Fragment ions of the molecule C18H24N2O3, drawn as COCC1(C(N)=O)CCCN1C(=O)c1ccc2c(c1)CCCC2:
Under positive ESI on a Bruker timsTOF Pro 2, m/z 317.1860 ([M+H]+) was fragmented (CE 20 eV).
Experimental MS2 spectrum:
159.0810 100 C11H11O+
272.1644 86 C17H22NO2+
273.1734 11 C17H23NO2+
274.1720 4
285.1525 2
285.1593 3 C17H21N2O2+
300.1576 8 C18H22NO3+
CCS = 177.9
